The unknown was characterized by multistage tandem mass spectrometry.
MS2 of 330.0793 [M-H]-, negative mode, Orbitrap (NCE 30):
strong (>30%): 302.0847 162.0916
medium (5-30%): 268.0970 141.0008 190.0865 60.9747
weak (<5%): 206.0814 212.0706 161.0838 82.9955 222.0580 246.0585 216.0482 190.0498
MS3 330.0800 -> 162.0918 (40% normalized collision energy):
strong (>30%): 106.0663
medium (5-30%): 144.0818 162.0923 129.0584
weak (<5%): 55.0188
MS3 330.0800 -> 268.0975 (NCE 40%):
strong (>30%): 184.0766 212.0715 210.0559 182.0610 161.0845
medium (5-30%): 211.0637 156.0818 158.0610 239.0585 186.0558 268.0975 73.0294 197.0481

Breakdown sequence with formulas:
C17H16NO4S- -(C7H4O3S)-> C10H12NO-
C17H16NO4S- -(CH2OS)-> C16H14NO3-
{"formula": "C17H17NO4S", "smiles": "O=C(COC(=O)c1ccc(C)c(NC(=O)CC)c1)c1cccs1"}
